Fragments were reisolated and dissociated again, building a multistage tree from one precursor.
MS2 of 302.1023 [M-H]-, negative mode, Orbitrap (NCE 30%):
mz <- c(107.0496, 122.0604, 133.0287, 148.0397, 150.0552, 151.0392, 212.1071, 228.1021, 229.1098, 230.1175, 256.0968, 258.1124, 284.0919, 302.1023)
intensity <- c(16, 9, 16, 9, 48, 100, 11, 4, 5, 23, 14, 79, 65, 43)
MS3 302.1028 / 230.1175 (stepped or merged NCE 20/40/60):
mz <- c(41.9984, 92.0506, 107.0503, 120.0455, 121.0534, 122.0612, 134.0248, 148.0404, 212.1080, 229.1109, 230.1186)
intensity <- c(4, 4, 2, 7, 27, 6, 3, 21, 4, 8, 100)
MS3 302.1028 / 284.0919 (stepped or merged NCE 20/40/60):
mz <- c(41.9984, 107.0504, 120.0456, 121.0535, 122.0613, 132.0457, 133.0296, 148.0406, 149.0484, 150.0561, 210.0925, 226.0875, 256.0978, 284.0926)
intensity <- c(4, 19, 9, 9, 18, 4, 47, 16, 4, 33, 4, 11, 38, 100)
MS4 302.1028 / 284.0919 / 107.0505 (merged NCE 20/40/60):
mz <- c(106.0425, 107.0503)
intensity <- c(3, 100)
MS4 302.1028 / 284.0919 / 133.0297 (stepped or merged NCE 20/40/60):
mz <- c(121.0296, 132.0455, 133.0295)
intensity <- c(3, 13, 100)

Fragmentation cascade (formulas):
C16H16NO5-, minus C2O3 gives C14H16NO2-
C16H16NO5-, minus H2O gives C16H14NO4-, minus C9H7NO3 gives C7H7O-
C16H16NO5-, minus H2O gives C16H14NO4-, minus C8H9NO2 gives C8H5O2-
1. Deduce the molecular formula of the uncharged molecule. C16H17NO5
2. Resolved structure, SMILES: Cc1cc2c(cc1NC(=O)C1CC=CCC1C(=O)O)OCO2
3. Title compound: 6-[(6-methyl-1,3-benzodioxol-5-yl)carbamoyl]cyclohex-3-ene-1-carboxylic acid
